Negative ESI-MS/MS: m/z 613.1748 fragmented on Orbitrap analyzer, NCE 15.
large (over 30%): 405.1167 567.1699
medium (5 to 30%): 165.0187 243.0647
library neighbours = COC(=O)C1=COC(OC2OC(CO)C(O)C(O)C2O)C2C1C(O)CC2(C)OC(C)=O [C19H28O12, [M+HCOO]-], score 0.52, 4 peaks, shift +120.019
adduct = [M+HCOO]-
formula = C26H32O14
smiles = OCC1OC(Oc2cc(O)cc(C=Cc3ccc(OC4OC(CO)C(O)C(O)C4O)cc3O)c2)C(O)C(O)C1O
name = Mulberroside A
